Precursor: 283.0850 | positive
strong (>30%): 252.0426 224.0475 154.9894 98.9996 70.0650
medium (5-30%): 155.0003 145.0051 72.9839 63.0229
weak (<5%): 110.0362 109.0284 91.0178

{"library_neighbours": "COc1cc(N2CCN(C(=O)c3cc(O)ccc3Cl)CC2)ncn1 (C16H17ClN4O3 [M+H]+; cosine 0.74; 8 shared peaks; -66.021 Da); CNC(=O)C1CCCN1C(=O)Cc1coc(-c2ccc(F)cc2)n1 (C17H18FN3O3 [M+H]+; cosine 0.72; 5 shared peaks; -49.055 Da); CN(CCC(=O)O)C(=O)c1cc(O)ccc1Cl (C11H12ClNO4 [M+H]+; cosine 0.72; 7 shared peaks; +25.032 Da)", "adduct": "[M+H]+", "formula": "C13H15ClN2O3", "fragments": "252.0426 C12H11ClNO3+, 224.0475 C11H11ClNO2+, 154.9894 C7H4ClO2+, 98.9996 C5H4Cl+, 70.0650 C4H8N+", "smiles": "CNC(=O)C1CCCN1C(=O)c1ccc(O)c(Cl)c1", "instrument": "Orbitrap ID-X, MSn scans merged into one pseudo-MS2", "collision_energy": "NCE 15/20/40/60 merged"}
